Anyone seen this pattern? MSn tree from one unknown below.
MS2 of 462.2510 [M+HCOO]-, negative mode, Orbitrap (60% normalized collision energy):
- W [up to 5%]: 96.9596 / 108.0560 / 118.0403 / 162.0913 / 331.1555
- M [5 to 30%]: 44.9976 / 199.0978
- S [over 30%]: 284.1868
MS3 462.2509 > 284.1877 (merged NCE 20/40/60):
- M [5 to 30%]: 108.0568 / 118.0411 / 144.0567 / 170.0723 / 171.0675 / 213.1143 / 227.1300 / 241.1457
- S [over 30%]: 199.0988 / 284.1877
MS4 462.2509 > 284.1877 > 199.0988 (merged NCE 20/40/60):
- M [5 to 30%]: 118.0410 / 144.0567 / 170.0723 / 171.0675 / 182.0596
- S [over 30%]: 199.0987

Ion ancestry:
C26H32N5O3- -(C10H10O3)-> C16H22N5- -(C5H11N)-> C11H11N4-
FORMULA	C25H31N5O
CLASS	Organoheterocyclic compounds / Piperidines
SMILES	O=C(CCc1ccccc1)N1CCCC2(C1)Nc1cccnc1N=C2NC1CCCC1
